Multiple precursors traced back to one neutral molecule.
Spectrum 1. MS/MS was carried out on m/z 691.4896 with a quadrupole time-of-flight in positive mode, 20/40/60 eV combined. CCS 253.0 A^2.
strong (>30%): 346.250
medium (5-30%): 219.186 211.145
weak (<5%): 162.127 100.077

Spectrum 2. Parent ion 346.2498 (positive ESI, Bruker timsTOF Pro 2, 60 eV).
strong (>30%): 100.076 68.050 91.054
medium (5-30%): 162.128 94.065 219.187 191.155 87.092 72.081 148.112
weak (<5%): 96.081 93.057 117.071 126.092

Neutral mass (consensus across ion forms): 345.2412 from 691.4896 as [2M+H]+; 345.2425 from 346.2498 as [M+H]+
MolecularFormula: C20H31N3O2
Q: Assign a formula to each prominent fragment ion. from the [M+H]+ precursor, 162.128 C11H16N+; 100.076 C5H10NO+; 94.065 C6H8N+; 91.054 C7H7+; 68.050 C4H6N+
Tentative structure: C(CCN1CCCN(C(=O)C2CC(OC)CN2)CC1)c1ccccc1
Substance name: 1-[(2R,4S)-4-methoxypyrrolidine-2-carbonyl]-4-(3-phenylpropyl)-1,4-diazepane
